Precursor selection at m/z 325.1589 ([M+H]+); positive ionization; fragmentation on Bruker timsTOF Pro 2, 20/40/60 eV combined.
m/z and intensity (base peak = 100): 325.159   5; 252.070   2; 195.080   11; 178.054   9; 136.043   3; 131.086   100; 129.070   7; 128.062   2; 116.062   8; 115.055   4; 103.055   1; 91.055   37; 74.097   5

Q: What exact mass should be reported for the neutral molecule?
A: 324.1508
Q: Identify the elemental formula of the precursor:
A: C16H25N2O3S+
Q: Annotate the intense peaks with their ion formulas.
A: 178.054 C6H12NO3S+; 131.086 C10H11+; 91.055 C7H7+
Q: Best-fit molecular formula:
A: C16H24N2O3S
Q: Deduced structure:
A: CCN(CC)S(=O)(=O)CC(=O)NC1CCc2ccccc2C1
